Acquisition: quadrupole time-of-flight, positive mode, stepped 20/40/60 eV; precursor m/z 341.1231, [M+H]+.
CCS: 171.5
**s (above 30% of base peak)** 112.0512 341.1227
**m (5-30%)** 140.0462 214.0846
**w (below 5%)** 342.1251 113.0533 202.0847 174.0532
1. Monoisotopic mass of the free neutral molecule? 340.1147
2. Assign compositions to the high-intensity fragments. 214.0846 C11H11F3N+, 140.0462 C5H6N3O2+
3. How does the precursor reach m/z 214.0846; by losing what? C4H5N3O2
4. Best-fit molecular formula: C15H15F3N4O2
5. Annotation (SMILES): c1(=O)n(C)cnn1CC(=O)N1CCCc2c1cccc2C(F)(F)F
